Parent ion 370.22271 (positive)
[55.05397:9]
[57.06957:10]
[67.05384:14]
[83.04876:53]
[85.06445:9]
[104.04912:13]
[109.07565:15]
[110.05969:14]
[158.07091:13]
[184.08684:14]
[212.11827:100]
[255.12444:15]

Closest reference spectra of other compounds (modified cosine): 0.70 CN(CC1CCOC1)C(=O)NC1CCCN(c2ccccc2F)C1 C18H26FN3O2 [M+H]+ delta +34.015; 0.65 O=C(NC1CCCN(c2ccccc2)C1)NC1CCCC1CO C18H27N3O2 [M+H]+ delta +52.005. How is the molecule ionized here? [M+H]+. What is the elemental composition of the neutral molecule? C20H27N5O2. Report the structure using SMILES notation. CN(C(=O)N1CCC(c2nc(-c3ccccc3)n[nH]2)CC1)C1CCOCC1. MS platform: Orbitrap ID-X. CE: NCE 60.
